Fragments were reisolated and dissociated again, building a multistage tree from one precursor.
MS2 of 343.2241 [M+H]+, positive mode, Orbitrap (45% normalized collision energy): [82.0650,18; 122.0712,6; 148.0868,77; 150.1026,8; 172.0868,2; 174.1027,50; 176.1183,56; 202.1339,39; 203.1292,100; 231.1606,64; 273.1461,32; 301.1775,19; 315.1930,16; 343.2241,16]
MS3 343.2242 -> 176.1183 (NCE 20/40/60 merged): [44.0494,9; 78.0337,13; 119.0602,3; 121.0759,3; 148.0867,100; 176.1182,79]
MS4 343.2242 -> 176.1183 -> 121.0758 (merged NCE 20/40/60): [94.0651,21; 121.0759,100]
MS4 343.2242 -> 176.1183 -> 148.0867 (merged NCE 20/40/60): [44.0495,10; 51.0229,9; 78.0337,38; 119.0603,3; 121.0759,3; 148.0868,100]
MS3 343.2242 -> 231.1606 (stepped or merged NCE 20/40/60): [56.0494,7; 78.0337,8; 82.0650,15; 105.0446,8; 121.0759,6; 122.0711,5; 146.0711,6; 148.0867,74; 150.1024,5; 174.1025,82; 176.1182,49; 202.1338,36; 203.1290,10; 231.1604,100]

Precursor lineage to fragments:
C18H27N6O+ -(C8H13N3O)-> C10H14N3+ -(C3H5N)-> C7H9N2+
C18H27N6O+ -(C8H13N3O)-> C10H14N3+ -(C2H4)-> C8H10N3+
C18H27N6O+ -(C5H8N2O)-> C13H19N4+
1. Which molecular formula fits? C18H26N6O
2. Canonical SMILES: CC(C)c1noc(CN2CCN(c3cc(C4CCC4)ncn3)CC2)n1
